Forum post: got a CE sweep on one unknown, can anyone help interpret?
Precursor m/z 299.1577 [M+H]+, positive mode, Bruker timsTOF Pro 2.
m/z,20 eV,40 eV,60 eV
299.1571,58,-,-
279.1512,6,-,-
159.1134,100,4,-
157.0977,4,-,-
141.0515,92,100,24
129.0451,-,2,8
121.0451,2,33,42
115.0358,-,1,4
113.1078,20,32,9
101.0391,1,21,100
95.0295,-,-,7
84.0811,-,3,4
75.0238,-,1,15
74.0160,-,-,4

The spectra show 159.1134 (C7H15N2O2+) as the strongest signal at low energy, with 101.0391 (C8H5+) taking its place at high energy.
- Which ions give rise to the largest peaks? 159.1134 C7H15N2O2+, 141.0515 C8H7F2+, 121.0451 C8H6F+, 113.1078 C6H13N2+, 101.0391 C8H5+
- What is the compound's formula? C15H20F2N2O2
- Canonical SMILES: CC(C(=O)O)N1CCN(C(C)c2ccc(F)cc2F)CC1
